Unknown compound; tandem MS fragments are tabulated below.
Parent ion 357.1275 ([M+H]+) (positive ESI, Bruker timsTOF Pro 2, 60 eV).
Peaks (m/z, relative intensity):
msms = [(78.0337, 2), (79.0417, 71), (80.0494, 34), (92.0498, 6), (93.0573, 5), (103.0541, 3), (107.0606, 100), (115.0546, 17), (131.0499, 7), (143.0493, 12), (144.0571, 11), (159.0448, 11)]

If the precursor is [M+H]+, then M = 357.1275 - 1.0073 = 356.1202 Da.
98 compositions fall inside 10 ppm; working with C19H20N2O3S (+2.1 ppm; RDBE 11).
Formulas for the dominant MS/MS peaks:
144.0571 C10H8O+, loss of C9H13N2O2S
143.0493 C10H7O+, loss of C9H14N2O2S
115.0546 C9H7+, loss of C10H14N2O3S
107.0606 C6H7N2+, loss of C13H14O3S
92.0498 C6H6N+, loss of C13H15NO3S
80.0494 C5H6N+, loss of C14H15NO3S
79.0417 C5H5N+, loss of C14H16NO3S
Spectrum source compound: C(C)COc1ccc(S(=O)(=O)NCc2cccnc2)c2ccccc12, C19H20N2O3S.
